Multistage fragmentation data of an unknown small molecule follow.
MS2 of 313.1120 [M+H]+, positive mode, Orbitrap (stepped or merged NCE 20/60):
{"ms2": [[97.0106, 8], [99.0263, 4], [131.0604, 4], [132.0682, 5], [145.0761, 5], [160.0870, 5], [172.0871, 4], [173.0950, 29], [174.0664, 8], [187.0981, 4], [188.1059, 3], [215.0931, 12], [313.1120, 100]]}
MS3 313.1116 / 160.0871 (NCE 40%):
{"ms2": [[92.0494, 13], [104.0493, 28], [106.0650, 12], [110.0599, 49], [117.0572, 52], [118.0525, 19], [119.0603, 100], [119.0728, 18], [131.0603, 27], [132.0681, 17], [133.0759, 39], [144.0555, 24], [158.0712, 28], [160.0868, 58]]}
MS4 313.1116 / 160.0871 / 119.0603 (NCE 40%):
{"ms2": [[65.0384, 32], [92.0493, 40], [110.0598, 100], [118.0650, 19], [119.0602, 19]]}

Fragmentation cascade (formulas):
C16H17N4OS+, minus C7H7NOS gives C9H10N3+, minus C2H3N gives C7H7N2+
formula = C16H16N4OS
smiles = Cn1cc(-c2cc(CNC(=O)Cc3cccs3)ccn2)cn1
